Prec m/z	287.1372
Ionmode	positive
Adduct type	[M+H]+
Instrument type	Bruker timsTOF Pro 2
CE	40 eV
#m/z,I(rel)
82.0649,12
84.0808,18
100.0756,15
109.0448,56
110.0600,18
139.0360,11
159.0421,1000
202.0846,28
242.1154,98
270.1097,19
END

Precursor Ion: C14H18F3N2O+
Formula: C14H17F3N2O
Rdbe: 6
Groups: amide, tertiary amine, benzene ring, piperidine, trifluoromethyl
Name: 1-{[3-(trifluoromethyl)phenyl]methyl}piperidine-3-carboxamide
Smiles: NC(=O)C1CCCN(Cc2cccc(C(F)(F)F)c2)C1
